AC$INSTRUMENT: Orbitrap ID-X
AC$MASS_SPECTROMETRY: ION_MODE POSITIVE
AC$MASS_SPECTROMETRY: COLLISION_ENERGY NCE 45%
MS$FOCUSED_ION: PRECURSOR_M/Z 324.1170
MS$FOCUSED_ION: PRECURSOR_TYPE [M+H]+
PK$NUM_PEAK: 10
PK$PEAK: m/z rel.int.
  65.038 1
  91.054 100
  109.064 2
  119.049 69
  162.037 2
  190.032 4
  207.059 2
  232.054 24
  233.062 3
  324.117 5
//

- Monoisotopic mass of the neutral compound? 323.1092
- What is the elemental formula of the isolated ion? C18H18N3OS+
- Main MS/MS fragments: 232.054 C11H10N3OS+, 119.049 C8H7O+, 91.054 C7H7+
- How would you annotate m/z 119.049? C8H7O+
- Which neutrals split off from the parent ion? C7H8 (toluene) to 232.054
- List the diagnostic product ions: 91.054 = benzyl/tropylium
- Which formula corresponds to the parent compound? C18H17N3OS
- How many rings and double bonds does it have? 12
- What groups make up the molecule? ketone, aniline nitrogen, benzene ring, thiazole
- In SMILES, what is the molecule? Cc1ccc(C(=O)c2sc(NCc3ccccc3)nc2N)cc1
